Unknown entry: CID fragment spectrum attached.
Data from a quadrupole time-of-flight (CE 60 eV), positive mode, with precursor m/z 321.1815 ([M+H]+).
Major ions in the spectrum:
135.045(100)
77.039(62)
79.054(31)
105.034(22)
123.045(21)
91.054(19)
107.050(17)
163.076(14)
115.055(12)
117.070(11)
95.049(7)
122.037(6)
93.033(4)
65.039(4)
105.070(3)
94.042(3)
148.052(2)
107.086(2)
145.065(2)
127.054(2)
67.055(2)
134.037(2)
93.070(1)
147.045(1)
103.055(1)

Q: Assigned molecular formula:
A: C17H24N2O4
Q: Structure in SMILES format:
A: COCC1(C(N)=O)CCCN1Cc1cccc2c1OCCCO2
Q: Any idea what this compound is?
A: 1-[(3,4-dihydro-2H-1,5-benzodioxepin-6-yl)methyl]-2-(methoxymethyl)pyrrolidine-2-carboxamide
